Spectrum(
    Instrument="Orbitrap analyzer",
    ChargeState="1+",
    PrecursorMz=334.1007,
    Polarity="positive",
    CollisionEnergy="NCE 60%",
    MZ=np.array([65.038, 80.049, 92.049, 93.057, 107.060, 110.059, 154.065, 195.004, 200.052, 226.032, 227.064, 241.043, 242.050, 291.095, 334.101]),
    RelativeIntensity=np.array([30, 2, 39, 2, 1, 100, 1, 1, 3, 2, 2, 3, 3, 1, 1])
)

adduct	[M+H]+
formula	C19H15N3OS
name	7-(4-METHYLPHENYL)-3-[(PYRIDIN-2-YL)METHYL]-3H,4H-THIENO[3,2-D]PYRIMIDIN-4-ONE
smiles	Cc1ccc(-c2csc3c(=O)n(Cc4ccccn4)cnc23)cc1
